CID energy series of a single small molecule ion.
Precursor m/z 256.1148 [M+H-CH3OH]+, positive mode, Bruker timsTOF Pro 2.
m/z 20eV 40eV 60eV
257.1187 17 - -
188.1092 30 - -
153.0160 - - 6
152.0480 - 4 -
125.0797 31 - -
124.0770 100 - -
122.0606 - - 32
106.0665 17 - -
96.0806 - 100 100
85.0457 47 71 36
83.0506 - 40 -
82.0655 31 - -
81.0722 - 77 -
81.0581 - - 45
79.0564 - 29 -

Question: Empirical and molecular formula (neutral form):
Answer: C14H19F2NO3
Question: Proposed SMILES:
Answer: N(C(=O)C1CCC(F)(F)C1)C(COC)c1ccc(C)o1
